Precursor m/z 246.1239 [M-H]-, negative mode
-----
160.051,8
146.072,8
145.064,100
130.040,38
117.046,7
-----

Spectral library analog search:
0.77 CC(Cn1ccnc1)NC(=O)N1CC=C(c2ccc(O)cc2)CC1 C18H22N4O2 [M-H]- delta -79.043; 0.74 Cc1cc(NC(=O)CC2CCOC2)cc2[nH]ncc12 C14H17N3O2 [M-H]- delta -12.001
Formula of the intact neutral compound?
C13H17N3O2
Elemental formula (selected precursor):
C13H16N3O2-
Report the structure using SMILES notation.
Cc1cc(C(=O)O)c2c(C)nn(C(C)(C)C)c2n1
What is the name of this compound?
1-tert-butyl-3,6-dimethyl-1H-pyrazolo[3,4-b]pyridine-4-carboxylic acid
Instrument:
Orbitrap ID-X
Which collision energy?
NCE 60%
